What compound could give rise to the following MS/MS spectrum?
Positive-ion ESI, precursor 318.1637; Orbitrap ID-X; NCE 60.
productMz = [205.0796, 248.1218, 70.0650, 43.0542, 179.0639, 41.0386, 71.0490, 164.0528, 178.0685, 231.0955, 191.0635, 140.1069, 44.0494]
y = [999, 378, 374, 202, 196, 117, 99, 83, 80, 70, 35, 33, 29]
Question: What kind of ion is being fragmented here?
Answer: [M+H]+
Question: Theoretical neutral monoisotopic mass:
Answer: 317.1562
Question: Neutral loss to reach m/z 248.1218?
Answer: C4H6O
Question: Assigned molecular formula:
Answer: C17H23N3OS
Question: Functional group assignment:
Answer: amide; aniline nitrogen; benzene ring; piperazine; thiazole
Question: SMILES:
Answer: N1(c2nc3cc(C)cc(C)c3s2)CCN(C(=O)CCC)CC1
